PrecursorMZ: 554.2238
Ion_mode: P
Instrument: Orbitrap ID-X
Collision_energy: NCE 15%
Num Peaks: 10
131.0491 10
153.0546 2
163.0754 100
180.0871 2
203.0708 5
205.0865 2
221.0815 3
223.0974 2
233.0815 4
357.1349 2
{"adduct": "[M+NH4]+", "formula": "C26H32O12", "name": "8-Hydroxypinoresinol 4'-glucoside", "smiles": "COc1cc(C2OCC3C(c4ccc(OC5OC(CO)C(O)C(O)C5O)c(OC)c4)OCC23O)ccc1O", "reported_from": "Valeriana prionophylla, Eucommia ulmoides"}
